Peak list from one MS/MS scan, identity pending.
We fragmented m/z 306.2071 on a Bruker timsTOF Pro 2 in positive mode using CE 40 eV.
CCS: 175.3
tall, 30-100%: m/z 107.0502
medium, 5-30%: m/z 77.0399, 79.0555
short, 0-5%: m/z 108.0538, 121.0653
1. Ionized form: [M+H]+
2. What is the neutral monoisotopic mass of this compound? 305.1991
3. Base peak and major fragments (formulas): 107.0502 C7H7O+, 79.0555 C6H7+, 77.0399 C6H5+
4. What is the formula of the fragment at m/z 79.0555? C6H7+
5. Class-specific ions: 77.0399 = phenyl
6. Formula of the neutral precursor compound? C18H27NO3
7. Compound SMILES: OC1(CNCc2ccccc2OC2CCCC2)CCOCC1
